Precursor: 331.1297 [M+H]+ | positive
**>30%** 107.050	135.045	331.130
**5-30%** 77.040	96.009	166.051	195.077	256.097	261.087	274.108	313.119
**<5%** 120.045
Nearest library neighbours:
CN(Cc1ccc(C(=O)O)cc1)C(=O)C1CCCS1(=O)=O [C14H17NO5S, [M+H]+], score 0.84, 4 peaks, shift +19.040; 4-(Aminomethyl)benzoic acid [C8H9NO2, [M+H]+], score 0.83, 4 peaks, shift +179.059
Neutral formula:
C17H18N2O5
Identify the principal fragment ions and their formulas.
313.119 C17H17N2O4+, 135.045 C8H7O2+, 107.050 C7H7O+
Do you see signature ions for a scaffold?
77.040 = phenyl
Predicted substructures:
carboxylic acid, amide, benzene ring
2D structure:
CN(Cc1ccc(C(=O)O)cc1)C(=O)c1ncoc1C1CCCO1
Which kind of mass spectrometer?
Bruker timsTOF Pro 2
Collision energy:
20/40/60 eV combined
Collision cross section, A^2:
178.1
